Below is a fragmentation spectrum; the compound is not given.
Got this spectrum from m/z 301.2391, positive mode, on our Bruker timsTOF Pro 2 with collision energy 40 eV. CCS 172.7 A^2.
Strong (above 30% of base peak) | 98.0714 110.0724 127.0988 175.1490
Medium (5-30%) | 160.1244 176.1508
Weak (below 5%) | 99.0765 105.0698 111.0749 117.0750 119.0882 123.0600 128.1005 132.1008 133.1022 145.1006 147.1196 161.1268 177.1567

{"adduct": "[M+H]+", "neutral_mass": "300.2314", "precursor_ion": "C18H29N4+", "fragments": "175.1490 C13H19+; 127.0988 C5H11N4+; 98.0714 C4H8N3+", "formula": "C18H28N4", "rdbe": "7", "groups": "secondary amine; benzene ring", "smiles": "Cc1nnc(CNC(C)(C)c2ccc(C(C)(C)C)cc2)n1C"}
